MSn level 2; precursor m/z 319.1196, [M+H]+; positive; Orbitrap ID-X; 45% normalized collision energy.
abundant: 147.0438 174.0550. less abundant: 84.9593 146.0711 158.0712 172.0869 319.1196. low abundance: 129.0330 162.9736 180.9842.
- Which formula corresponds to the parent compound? C18H14N4O2
- What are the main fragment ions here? 174.0550 C10H8NO2+, 172.0869 C10H10N3+, 146.0711 C8H8N3+
- Best-matching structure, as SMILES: O=C1c2ccccc2C(=O)N1CCn1ccc(-c2cccnc2)n1
